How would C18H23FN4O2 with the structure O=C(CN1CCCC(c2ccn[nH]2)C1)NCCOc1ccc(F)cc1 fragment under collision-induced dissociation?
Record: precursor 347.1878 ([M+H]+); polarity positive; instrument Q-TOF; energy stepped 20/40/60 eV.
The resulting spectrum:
**low abundance (<5%)** 94.0654 [C6H8N+] / 95.0610 / 107.0609 [C6H7N2+] / 133.0766 [C8H9N2+] / 136.0904 / 149.0953
**less abundant (5-30%)** 81.0449 [C4H5N2+] / 82.0652 [C5H8N+] / 121.0765 [C7H9N2+] / 135.0923
**abundant (>30%)** 164.1191 / 347.1884 [C18H24FN4O2+]
